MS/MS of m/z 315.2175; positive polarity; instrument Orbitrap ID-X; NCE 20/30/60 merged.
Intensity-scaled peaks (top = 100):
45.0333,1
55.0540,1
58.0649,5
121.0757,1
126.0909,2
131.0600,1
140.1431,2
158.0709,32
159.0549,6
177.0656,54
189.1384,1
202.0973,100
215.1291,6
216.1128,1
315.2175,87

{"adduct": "[M+H]+", "neutral_mass": "314.2107", "precursor_ion": "C18H27N4O+", "formula": "C18H26N4O", "rdbe": "8", "groups": "amide; tertiary amine; pyridine; imidazole", "smiles": "Cc1ccn2cc(C(=O)NCCN(C)C3CCCCC3)nc2c1", "name": "N-{2-[cyclohexyl(methyl)amino]ethyl}-7-methylimidazo[1,2-a]pyridine-2-carboxamide"}
